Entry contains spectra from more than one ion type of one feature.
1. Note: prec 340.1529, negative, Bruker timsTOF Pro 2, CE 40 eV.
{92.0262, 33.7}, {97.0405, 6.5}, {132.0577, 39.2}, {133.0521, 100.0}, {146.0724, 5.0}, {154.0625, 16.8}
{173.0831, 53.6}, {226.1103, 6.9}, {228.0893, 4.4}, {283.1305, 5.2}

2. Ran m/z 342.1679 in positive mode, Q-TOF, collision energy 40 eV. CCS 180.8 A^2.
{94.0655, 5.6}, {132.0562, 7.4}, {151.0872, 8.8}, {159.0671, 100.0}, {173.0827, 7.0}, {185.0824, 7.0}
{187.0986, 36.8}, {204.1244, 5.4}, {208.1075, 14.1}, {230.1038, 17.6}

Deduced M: 341.1602 from 340.1529 as [M-H]-; 341.1606 from 342.1679 as [M+H]+.
{"formula": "C16H19N7O2", "fragments": "from the [M+H]+ precursor, 208.1075 C10H14N3O2+; 187.0986 C10H11N4+; 185.0824 C10H9N4+; 159.0671 C8H7N4+; 132.0562 C7H6N3+", "smiles": "Cn1c(N2CCC(Nc3nccn4nccc34)C2)cc(=O)n(C)c1=O"}
